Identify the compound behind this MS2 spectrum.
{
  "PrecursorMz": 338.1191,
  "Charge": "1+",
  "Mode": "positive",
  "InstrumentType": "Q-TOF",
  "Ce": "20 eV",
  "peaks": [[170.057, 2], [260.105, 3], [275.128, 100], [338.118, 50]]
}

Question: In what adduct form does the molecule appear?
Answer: [M+Na]+
Question: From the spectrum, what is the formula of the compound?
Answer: C18H21NO2S
Question: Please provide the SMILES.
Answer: c1ccc(CS(C)=O)c(C)c1NC(=O)Cc1ccc(C)cc1
